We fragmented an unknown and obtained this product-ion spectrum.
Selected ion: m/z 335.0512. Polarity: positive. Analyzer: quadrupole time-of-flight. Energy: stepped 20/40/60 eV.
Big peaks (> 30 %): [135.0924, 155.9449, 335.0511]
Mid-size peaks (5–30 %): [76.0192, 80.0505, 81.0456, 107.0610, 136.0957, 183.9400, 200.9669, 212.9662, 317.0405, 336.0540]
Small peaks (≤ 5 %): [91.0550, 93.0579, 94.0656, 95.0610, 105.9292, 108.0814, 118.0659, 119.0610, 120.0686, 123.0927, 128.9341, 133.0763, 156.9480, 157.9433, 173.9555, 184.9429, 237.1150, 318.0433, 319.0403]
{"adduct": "[M+H]+", "formula": "C14H15BrN4O", "groups": "amide; pyridine; piperidine; pyrazole; aryl bromide", "smiles": "O=C(c1ncccc1Br)N1CCCCC1c1cc[nH]n1"}
